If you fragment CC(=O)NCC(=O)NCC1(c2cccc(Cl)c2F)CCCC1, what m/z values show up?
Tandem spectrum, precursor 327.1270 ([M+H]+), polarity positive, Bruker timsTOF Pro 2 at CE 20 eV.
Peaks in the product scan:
HIGH (30-100%): [228.095 [C12H16ClFN+], 285.117 [C14H19ClFN2O+]]
MID (5-30%): [143.007 [C7H5ClF+], 211.069 [C12H13ClF+], 327.128 [C16H21ClFN2O2+]]
LOW (0-5%): [100.040 [C4H6NO2+], 169.022 [C9H7ClF+], 309.117 [C16H19ClFN2O+]]
CCS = 168.1
